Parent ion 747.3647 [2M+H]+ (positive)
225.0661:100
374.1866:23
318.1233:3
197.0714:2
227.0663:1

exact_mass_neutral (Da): 373.1790
What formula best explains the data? C23H23N3O2
Which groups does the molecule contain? amide; benzene ring; pyridine
Deduced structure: CCCCN(C(=O)c1cccc(NC(=O)c2ccncc2)c1)c1ccccc1
Which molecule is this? N-{3-[butyl(phenyl)carbamoyl]phenyl}pyridine-4-carboxamide
Instrument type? Bruker timsTOF Pro 2
CE: 60 eV
CCS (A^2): 279.0
